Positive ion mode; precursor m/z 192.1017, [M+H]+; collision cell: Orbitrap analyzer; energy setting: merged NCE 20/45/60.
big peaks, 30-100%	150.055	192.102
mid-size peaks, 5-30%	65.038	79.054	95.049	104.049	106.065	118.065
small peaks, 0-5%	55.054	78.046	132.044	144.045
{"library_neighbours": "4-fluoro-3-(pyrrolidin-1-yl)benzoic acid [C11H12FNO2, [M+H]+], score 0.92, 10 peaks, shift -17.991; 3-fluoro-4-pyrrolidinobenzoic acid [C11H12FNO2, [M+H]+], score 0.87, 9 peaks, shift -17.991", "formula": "C11H13NO2", "fragments": "150.055 C8H8NO2+, 118.065 C8H8N+, 104.049 C7H6N+, 95.049 C6H7O+, 79.054 C6H7+", "groups": "carboxylic acid, aniline nitrogen, benzene ring, pyrrolidine", "smiles": "O=C(O)c1cccc(N2CCCC2)c1"}
